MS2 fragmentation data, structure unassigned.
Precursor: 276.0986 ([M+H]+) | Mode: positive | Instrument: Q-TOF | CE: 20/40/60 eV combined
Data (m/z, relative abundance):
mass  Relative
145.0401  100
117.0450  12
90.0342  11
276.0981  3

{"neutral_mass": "275.0906", "precursor_ion": "C13H14N3O4+", "fragments": "145.0401 C8H5N2O+; 117.0450 C7H5N2+", "formula": "C13H13N3O4", "rdbe": "9", "groups": "carboxylic acid; amide; pyridine; morpholine; pyrazole", "smiles": "O=C(O)C1CN(C(=O)c2cnn3ccccc23)CCO1", "name": "4-{pyrazolo[1,5-a]pyridine-3-carbonyl}morpholine-2-carboxylic acid"}
